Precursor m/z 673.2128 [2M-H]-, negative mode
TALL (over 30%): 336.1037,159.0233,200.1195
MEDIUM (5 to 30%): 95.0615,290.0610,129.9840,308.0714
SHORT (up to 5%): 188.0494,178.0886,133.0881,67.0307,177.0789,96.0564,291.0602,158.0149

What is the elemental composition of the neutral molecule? C15H19N3O4S
Groups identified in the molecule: carboxylic acid, aniline nitrogen, sulfonamide, benzene ring, pyrazole
Resolved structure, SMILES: N(C)(c1cccc(CCC(=O)O)c1)S(=O)(=O)c1ccnn1CC
MS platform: Bruker timsTOF Pro 2
Energy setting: 60 eV
CCS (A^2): 243.6
